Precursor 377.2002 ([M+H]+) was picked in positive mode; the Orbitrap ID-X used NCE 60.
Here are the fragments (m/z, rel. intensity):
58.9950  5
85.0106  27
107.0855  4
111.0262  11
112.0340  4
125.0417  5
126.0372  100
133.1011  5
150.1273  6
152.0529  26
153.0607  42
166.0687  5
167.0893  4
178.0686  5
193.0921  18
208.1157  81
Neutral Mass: 376.1933
Precursor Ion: C19H29N4O2S+
Fragments: 208.1157 C12H18NS+, 193.0921 C11H15NS+, 178.0686 C10H12NS+, 166.0687 C9H12NS+, 153.0607 C8H11NS+, 152.0529 C8H10NS+, 126.0372 C6H8NS+
Formula: C19H28N4O2S
Rdbe: 8
Groups: alcohol, thiazole
Smiles: CC1(C)Cc2nc(Cn3cc(C4(O)CCOCC4)nn3)sc2C(C)(C)C1
